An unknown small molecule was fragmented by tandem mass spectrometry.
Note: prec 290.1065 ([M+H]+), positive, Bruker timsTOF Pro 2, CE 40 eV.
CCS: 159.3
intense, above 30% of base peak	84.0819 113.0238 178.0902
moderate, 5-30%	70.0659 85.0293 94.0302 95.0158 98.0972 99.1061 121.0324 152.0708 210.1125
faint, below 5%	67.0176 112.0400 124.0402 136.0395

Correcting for [M+H]+, the parent compound comes out at 290.1065 - 1.0073 = 289.0992 Da.
Accurate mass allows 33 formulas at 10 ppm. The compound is C12H19NO5S (+2.9 ppm, 4 rings plus double bonds).
Annotated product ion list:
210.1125 C11H16NO3+, loss of CH4O2S
178.0902 C7H16NO2S+, loss of C5H4O3
152.0708 C8H10NO2+, loss of C4H10O3S
121.0324 C4H9O2S+, loss of C8H11NO3
113.0238 C5H5O3+, loss of C7H15NO2S
98.0972 C6H12N+, loss of C6H8O5S
95.0158 C2H7O2S+, loss of C10H13NO3
85.0293 C4H5O2+, loss of C8H15NO3S
84.0819 C5H10N+, loss of C7H10O5S
Fragment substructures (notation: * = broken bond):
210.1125 *CC(C)N(C(=O)C1CC1C(=O)O)C1CC1
178.0902 *N(C(C)CS(C)(=O)=O)C1CC1
152.0708 *C(=O)C1CC1C(=O)N(*)C1CC1
121.0324 *C(C)CS(C)(=O)=O
Confirmed: O=S(C)(=O)CC(C)N(C(=O)C1CC1C(=O)O)C1CC1 (C12H19NO5S).
